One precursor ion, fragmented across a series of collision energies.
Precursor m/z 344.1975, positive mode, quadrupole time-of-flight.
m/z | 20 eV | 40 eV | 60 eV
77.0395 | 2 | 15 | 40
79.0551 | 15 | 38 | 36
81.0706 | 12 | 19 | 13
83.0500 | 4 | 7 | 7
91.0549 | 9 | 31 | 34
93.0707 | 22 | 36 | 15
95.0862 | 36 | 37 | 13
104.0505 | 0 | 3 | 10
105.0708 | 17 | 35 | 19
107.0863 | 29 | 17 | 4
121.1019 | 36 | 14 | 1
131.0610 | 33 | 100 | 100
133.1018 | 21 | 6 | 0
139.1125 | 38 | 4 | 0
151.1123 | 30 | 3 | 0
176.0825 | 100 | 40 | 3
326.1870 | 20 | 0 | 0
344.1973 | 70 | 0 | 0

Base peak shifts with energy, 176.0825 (C9H10N3O+) first, then 131.0610 (C8H7N2+) at the top of the ramp.
Question: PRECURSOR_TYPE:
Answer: [M+H]+
Question: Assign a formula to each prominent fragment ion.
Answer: 326.1870 C19H24N3O2+; 176.0825 C9H10N3O+; 151.1123 C10H15O+; 139.1125 C9H15O+; 133.1018 C10H13+; 131.0610 C8H7N2+; 121.1019 C9H13+; 107.0863 C8H11+
Question: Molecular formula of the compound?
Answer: C19H25N3O3
Question: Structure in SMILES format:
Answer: N#Cc1ccc(NCC(=O)NC(C2CC2)C2(CO)CCOCC2)cc1
